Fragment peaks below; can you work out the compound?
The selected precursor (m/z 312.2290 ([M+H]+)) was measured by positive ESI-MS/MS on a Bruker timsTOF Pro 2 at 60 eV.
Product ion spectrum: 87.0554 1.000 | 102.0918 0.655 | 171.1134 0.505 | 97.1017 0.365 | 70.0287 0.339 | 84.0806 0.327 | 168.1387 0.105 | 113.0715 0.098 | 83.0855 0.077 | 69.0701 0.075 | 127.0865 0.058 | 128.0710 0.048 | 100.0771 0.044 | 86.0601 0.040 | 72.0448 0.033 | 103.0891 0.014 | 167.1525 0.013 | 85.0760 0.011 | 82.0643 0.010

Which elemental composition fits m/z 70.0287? C3H4NO+
Neutral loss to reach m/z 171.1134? C8H15NO
What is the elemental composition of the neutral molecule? C16H29N3O3
What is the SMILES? CC1CN(C(=O)NCCNC(=O)CC2CCCCC2)CCO1
Proposed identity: 2-cyclohexyl-N-{2-[(2-methylmorpholine-4-carbonyl)amino]ethyl}acetamide
